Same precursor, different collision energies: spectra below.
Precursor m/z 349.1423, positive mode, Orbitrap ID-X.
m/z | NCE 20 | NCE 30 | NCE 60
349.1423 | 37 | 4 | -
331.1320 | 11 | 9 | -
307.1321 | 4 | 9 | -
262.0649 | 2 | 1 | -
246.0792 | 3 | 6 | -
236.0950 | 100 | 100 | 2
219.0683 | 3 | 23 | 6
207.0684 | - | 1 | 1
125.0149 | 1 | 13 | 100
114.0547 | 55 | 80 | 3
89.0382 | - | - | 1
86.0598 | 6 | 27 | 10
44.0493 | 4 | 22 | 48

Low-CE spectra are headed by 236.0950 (C12H15ClN3+); high-CE spectra are headed by 125.0149 (C7H6Cl+).
adduct	[M+H]+
formula	C17H21ClN4O2
smiles	CC(=O)N(C)CC(=O)NCCc1cn(Cc2ccc(Cl)cc2)cn1
